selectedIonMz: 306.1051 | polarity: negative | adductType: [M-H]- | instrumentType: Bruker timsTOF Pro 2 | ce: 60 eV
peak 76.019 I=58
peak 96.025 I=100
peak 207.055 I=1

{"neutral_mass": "307.1121", "formula": "C18H14FN3O", "smiles": "O=C(Nc1ccc(Cc2ccncc2)cc1)c1ccncc1F"}
